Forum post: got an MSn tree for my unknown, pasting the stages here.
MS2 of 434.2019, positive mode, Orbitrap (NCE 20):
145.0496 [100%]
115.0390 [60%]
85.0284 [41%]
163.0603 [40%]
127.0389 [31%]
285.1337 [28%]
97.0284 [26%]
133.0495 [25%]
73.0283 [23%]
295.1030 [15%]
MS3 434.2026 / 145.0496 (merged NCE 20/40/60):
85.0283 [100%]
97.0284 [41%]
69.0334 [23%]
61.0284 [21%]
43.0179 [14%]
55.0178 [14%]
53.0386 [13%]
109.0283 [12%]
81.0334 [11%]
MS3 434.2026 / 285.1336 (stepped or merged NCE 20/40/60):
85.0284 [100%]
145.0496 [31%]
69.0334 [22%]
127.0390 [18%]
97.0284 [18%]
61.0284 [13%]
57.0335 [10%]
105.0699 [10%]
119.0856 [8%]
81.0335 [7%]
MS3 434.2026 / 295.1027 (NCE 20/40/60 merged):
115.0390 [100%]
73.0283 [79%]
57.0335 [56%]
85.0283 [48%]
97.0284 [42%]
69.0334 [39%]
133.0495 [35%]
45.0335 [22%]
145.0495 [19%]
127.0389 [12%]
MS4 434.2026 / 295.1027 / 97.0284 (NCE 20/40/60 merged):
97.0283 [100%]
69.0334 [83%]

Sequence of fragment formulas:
C19H32NO10+, minus C13H23NO6 gives C6H9O4+
C19H32NO10+, minus C5H11NO4 gives C14H21O6+
C19H32NO10+, minus C8H13NO gives C11H19O9+, minus C6H14O7 gives C5H5O2+
What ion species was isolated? [M+NH4]+. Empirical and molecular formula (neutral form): C19H28O10. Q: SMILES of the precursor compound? OCC1OC(OCCc2ccccc2)C(OC2OCC(O)C(O)C2O)C(O)C1O.
